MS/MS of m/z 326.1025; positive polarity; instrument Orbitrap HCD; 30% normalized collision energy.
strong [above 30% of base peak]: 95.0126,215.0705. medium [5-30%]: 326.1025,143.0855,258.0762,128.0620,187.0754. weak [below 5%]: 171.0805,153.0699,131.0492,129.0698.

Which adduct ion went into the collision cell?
[M+H]+
MONOISOTOPIC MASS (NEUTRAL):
325.0950
What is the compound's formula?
C18H15NO5
Contained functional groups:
ester, amide, benzene ring, furan
Name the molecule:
4-[2-(2-furoylamino)ethyl]phenyl 2-furoate
SMILES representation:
O=C(NCCc1ccc(OC(=O)c2ccco2)cc1)c1ccco1
